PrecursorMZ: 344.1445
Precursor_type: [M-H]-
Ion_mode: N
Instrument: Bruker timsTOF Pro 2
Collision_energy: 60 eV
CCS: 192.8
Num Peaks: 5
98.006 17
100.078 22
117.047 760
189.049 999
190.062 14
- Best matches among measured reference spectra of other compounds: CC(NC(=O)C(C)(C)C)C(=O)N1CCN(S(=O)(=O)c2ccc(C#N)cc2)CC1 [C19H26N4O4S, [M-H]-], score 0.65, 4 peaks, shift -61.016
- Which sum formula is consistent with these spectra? C18H23N3O2S
- Molecular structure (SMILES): CC(C)(C)C(=O)NCCC(=O)Nc1cccc(-c2nc(C)cs2)c1
